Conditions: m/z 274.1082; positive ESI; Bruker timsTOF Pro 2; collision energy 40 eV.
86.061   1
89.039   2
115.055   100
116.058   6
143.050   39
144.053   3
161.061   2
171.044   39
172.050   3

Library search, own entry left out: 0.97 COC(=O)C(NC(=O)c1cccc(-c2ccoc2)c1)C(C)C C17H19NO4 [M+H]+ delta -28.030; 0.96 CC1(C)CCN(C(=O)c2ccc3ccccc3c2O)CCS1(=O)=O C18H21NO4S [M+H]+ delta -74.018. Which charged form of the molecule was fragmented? [M+H]+. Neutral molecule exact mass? 273.1001. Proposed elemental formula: C15H15NO4. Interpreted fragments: 171.044 C11H7O2+; 143.050 C10H7O+; 115.055 C9H7+. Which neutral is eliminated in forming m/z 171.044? C4H9NO2. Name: 4-{[3-(furan-3-yl)phenyl]formamido}butanoic acid. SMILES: O=C(O)CCCNC(=O)c1cccc(-c2ccoc2)c1.
